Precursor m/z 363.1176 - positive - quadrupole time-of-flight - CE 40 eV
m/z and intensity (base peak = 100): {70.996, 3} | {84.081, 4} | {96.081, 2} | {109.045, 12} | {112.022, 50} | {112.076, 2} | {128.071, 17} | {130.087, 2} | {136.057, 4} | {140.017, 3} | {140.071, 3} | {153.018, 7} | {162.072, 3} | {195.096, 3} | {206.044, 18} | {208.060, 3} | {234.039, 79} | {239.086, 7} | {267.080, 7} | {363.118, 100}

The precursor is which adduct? [M+H]+
Predicted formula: C18H19FN2O3S
2D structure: Cc1nc(Cc2ccc(F)cc2)sc1C(=O)N1CCCC(C(=O)O)C1
